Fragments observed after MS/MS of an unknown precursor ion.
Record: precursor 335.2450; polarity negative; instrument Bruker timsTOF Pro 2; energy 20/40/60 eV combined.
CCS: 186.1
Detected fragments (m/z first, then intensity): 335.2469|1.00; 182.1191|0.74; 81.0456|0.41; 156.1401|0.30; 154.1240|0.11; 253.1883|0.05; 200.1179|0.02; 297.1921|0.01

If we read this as [M-H]-, the neutral should be 335.2450 + 1.0073 = 336.2523 Da.
Note: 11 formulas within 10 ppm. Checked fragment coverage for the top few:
C18H32N4O2 -0.7 ppm, 95%
C13H33ClN8 +1.8 ppm, 52%
C11H32N10S -2.8 ppm, 77%
C11H29FN10O +3.8 ppm, 96%
Fragment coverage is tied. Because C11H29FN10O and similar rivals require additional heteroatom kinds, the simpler C18H32N4O2 is chosen (-0.7 ppm; RDBE 5).
Fragment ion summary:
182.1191 C10H16NO2-, loss of C8H15N3
156.1401 C9H18NO-, loss of C9H13N3O
154.1240 C9H16NO-, loss of C9H15N3O
81.0456 C4H5N2-, loss of C14H26N2O2
Which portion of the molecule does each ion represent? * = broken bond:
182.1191 *C(=O)NC(C)(CO)C1CCCCC1
156.1401 *NC(C)(CO)C1CCCCC1
154.1240 *NC(C)(CO)C1CCCCC1
81.0456 *n1ccnc1C
Note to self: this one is Cc1nccn1CC(C)CNC(=O)NC(C)(CO)C1CCCCC1, C18H32N4O2.
